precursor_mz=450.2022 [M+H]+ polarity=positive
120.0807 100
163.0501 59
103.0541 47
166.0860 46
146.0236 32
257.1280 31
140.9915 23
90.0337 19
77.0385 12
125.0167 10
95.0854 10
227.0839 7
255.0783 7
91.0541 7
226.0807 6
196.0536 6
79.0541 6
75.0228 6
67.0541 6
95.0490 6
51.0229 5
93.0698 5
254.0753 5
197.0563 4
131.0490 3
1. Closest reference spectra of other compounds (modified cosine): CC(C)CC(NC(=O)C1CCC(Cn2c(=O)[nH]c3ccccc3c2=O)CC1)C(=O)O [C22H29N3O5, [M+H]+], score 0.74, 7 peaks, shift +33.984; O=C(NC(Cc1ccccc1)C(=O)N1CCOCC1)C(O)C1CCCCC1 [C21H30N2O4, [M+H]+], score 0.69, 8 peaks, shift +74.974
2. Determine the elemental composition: C25H27N3O5
3. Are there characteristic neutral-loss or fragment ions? 120.0807 = phenylalanine immonium; 91.0541 = benzyl/tropylium; 77.0385 = phenyl
4. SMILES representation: O=C(NC(Cc1ccccc1)C(=O)O)C1CCC(Cn2c(=O)[nH]c3ccccc3c2=O)CC1
5. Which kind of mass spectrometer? Orbitrap ID-X, MSn scans merged into one pseudo-MS2
6. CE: NCE 15/20/40/60 merged
